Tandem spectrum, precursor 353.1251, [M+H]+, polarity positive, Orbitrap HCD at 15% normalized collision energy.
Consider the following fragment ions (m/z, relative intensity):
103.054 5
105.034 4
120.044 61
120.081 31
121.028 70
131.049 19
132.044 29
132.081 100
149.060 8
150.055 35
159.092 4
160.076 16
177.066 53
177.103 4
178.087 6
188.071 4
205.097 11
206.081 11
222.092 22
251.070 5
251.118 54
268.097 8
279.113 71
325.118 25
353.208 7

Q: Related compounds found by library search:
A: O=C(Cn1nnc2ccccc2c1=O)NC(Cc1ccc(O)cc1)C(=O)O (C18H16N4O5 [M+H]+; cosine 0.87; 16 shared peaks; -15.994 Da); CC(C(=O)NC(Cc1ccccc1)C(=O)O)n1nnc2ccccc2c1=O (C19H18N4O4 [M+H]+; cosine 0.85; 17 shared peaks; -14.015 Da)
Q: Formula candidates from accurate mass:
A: C11H22F2O10 (-0.8 ppm), C14H25Cl2F3O2 (-1.6 ppm), C18H16N4O4 (+1.9 ppm), C17H27Cl2FS (-4.6 ppm); 44 CHNOPSFCl formulas within 5 ppm
Q: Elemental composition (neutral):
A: C18H16N4O4
Q: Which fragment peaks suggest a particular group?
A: 120.081 = phenylalanine immonium
Q: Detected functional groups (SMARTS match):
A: carboxylic acid; amide; benzene ring
Q: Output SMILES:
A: O=C(Cn1nnc2ccccc2c1=O)NC(Cc1ccccc1)C(=O)O
Q: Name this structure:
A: (2S)-2-[[2-(4-oxo-1,2,3-benzotriazin-3-yl)acetyl]amino]-3-phenylpropanoic acid
